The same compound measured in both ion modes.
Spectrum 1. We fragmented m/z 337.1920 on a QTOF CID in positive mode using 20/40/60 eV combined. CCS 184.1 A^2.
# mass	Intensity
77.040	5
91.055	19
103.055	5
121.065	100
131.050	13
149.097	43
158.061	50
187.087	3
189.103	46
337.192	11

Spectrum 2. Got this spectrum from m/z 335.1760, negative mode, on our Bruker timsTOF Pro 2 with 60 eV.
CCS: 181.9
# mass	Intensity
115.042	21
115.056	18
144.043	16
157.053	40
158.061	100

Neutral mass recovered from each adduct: 336.1847 from 337.1920 as [M+H]+; 336.1833 from 335.1760 as [M-H]-.
formula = C21H24N2O2
fragments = from the [M-H]- precursor, 158.061 C10H8NO-; 157.053 C10H7NO-; 144.043 C9H6NO-; 115.056 C9H7-; 115.042 C8H5N-
smiles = CCC(c1cccc(OC)c1)N(C)Cc1cc2ccccc2c(=O)[nH]1
name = 3-({[1-(3-methoxyphenyl)propyl](methyl)amino}methyl)-1,2-dihydroisoquinolin-1-one
